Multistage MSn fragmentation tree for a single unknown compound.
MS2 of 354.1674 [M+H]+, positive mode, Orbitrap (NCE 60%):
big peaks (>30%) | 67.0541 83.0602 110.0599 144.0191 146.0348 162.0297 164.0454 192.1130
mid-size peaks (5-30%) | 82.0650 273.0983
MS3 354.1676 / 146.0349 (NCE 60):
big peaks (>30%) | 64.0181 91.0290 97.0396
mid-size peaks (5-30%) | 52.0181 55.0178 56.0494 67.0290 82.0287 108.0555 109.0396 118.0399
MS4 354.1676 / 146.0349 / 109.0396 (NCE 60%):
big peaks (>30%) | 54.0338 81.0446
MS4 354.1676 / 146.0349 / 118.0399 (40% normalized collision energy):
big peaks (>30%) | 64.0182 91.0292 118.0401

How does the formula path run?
C17H20N7O2+, minus C10H16N4O gives C7H4N3O+, minus CO gives C6H4N3+
Formula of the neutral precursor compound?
C17H19N7O2
Structure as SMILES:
O=C(c1ccnc2c(C(N)=O)cnn12)N1CCCC(n2cc(C)cn2)C1
